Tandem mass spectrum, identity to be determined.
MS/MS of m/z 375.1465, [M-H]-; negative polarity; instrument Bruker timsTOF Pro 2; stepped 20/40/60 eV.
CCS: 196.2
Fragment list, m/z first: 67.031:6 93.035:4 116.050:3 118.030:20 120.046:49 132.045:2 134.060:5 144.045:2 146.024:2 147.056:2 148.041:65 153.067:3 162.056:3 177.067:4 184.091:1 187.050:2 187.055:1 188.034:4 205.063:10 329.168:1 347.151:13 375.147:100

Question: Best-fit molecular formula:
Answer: C21H20N4O3
Question: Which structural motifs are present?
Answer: amide, lactam, benzene ring, pyrazole
Question: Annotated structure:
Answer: N1(CC(=O)NCc2ccccc2Cn2cccn2)C(=O)COc2ccccc21
